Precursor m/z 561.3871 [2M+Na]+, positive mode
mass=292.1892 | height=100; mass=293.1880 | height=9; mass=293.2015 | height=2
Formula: C15H27NO3
Precursor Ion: C30H54N2NaO6+
Instrument: Bruker timsTOF Pro 2
Collision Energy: 20 eV
Ccs: 261.2
